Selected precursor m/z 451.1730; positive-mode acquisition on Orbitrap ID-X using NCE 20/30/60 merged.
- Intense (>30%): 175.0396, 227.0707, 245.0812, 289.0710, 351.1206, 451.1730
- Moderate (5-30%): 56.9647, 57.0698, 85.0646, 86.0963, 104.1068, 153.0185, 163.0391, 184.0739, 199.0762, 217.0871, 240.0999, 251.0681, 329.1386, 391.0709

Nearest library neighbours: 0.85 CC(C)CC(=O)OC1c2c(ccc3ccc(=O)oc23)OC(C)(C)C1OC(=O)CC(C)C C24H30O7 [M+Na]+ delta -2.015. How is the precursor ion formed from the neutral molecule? [M+Na]+. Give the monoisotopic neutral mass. 428.1835. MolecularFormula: C24H28O7. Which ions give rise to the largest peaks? 351.1206 C19H20NaO5+, 245.0812 C14H13O4+, 175.0396 C10H7O3+. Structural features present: ester; benzene ring. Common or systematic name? [8,8-dimethyl-10-(3-methylbut-2-enoyloxy)-2-oxo-9,10-dihydropyrano[2,3-f]chromen-9-yl] 3-methylbutanoate. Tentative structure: CC(C)=CC(=O)OC1c2c(ccc3ccc(=O)oc23)OC(C)(C)C1OC(=O)CC(C)C.
